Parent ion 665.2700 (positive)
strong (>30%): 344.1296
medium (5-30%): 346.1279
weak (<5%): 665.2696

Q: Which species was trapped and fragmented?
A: [2M+Na]+
Q: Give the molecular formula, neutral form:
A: C17H23NO3S
Q: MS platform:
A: Bruker timsTOF Pro 2
Q: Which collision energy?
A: 20 eV
Q: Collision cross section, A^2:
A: 272.6
